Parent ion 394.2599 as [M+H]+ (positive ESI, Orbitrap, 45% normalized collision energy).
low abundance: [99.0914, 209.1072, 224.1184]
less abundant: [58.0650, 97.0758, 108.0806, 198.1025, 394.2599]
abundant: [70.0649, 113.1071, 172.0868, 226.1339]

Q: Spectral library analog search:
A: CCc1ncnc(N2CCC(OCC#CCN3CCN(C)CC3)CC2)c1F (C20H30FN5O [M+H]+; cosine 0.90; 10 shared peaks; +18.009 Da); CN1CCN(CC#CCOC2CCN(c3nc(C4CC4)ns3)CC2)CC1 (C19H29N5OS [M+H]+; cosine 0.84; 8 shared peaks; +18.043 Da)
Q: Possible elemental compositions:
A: C23H31N5O (-0.6 ppm), C15H33ClFN9 (-1.3 ppm), C20H40FNOS2 (-2.3 ppm); 13 CHNOPSFCl formulas within 5 ppm
Q: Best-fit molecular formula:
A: C23H31N5O
Q: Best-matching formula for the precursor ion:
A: C23H32N5O+
Q: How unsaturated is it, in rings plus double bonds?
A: 11
Q: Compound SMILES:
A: CN1CCN(CC#CCOC2CCN(c3nc4c(cc3C#N)CCC4)CC2)CC1
